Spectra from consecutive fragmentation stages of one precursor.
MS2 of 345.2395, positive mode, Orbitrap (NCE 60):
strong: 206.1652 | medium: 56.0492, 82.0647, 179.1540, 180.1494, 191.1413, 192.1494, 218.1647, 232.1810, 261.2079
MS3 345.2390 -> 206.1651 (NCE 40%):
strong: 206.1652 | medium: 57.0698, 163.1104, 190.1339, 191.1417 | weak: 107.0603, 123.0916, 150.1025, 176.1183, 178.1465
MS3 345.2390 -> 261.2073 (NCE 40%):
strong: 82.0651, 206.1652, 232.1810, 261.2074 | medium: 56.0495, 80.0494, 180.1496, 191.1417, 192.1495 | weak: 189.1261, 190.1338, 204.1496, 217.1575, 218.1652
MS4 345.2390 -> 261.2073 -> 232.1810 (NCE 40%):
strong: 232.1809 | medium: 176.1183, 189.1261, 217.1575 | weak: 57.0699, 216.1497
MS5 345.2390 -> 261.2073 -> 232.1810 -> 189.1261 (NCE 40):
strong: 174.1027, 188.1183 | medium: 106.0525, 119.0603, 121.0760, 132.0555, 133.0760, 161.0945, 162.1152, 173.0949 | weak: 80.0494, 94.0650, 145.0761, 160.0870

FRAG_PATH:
C18H29N6O+ -(C6H9N3O)-> C12H20N3+
C18H29N6O+ -(C3H4N2O)-> C15H25N4+ -(CH3N)-> C14H22N3+ -(C3H7)-> C11H15N3+
{"adduct": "[M+H]+", "formula": "C18H28N6O", "smiles": "CCc1cc(N2CCN(Cc3nnc(C)o3)CC2)nc(C(C)(C)C)n1"}
